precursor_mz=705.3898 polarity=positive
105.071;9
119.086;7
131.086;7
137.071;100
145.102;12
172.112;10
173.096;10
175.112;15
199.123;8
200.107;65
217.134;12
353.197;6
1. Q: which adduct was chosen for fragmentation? [2M+H]+
2. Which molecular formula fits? C20H24N4O2
3. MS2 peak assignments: 217.134 C13H17N2O+; 175.112 C12H15O+; 137.071 C7H9N2O+
4. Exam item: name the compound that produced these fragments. 3-[4-(4-methylphenyl)oxan-4-yl]-5-[5-(propan-2-yl)-1H-pyrazol-3-yl]-1,2,4-oxadiazole
5. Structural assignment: Cc1ccc(C2(c3noc(-c4cc(C(C)C)[nH]n4)n3)CCOCC2)cc1
6. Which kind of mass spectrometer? Bruker timsTOF Pro 2
7. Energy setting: 60 eV
8. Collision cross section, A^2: 259.6
